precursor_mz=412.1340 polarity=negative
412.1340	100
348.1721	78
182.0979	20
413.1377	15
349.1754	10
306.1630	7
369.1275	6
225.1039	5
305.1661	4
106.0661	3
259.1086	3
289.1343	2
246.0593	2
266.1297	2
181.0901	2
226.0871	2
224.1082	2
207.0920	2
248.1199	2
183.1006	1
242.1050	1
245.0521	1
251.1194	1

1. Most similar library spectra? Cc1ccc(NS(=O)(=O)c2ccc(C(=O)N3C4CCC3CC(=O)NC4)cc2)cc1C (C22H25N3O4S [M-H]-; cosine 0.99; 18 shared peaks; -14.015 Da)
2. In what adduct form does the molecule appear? [M-H]-
3. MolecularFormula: C21H23N3O4S
4. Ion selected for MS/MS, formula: C21H22N3O4S-
5. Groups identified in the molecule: amide; lactam; aniline nitrogen; sulfonamide; benzene ring; pyrrolidine
6. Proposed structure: C1(=O)CC2CCC(CN1)N2C(=O)c1ccc(S(=O)(=O)Nc2ccc(C)cc2)cc1
7. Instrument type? Bruker timsTOF Pro 2
8. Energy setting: 40 eV
9. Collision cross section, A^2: 196.3
